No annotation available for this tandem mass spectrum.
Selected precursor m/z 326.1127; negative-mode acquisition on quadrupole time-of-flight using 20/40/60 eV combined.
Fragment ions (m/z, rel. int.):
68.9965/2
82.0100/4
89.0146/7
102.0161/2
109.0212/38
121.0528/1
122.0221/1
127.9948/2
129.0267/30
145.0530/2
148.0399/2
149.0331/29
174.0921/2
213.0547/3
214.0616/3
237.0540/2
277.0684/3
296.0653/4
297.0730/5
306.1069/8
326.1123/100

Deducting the [M-H]- adduct from the precursor gives 326.1127 + 1.0073 = 327.1200 Da.
Formula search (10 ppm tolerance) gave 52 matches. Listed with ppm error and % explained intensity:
C10H22N3O7P +1.3 ppm, 54%
C15H16F3N3O2 +1.6 ppm, 68%
C12H17F4N3O3 -1.9 ppm, 56%
C10H17ClF3N7 +4.2 ppm, 54%
Preferred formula C15H16F3N3O2 -- +1.6 ppm, RDBE 8, strongest fragment support.
Explaining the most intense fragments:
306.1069 C15H14F2N3O2-, loss of hydrogen fluoride (FH)
149.0331 C5H4F3N2-, loss of C10H11NO2
129.0267 C5H3F2N2-, loss of C10H12FNO2
109.0212 C5H2FN2-, loss of C10H13F2NO2
89.0146 C5HN2-, loss of C10H14F3NO2
Observed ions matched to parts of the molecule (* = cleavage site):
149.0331 *c1cnn(CC(F)(F)F)c1
Pretty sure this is O=C(Nc1ccc(C)c(OCC)c1)c1cnn(CC(F)(F)F)c1 - formula checks out as C15H16F3N3O2.
